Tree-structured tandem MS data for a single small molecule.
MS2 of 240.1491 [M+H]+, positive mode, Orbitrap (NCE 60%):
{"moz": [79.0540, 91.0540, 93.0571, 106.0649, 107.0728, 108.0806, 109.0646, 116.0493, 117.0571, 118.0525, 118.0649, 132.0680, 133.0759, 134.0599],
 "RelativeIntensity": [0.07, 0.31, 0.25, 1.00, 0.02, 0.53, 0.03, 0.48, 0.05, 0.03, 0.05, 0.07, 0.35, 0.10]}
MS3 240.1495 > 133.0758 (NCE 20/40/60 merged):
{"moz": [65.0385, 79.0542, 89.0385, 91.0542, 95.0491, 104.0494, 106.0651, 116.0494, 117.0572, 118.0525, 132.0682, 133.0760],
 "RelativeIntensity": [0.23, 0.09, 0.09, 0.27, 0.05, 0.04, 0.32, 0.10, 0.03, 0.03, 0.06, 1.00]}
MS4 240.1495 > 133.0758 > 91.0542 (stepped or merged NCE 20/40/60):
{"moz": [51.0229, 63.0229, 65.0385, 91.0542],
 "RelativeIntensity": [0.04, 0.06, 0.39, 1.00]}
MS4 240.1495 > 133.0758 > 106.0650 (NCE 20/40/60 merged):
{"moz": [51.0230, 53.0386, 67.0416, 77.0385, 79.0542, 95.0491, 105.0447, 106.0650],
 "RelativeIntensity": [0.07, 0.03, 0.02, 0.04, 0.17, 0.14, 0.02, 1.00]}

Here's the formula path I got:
C15H18N3+ -(C7H9N)-> C8H9N2+ -(CH2N2)-> C7H7+
C15H18N3+ -(C7H9N)-> C8H9N2+ -(CHN)-> C7H8N+
Anyone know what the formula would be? C15H17N3. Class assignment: Toluenes. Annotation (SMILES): c1(C)ccccc1NC(N)=Nc1ccccc1C. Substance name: 1,3-Di-o-tolylguanidine.
